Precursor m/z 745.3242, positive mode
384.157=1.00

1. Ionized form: [2M+Na]+
2. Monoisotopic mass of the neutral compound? 361.1678
3. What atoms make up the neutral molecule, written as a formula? C23H23NO3
4. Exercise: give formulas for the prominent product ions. 384.157 C23H23NNaO3+
5. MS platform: Bruker timsTOF Pro 2
6. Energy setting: stepped 20/40/60 eV
7. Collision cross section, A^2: 281.9
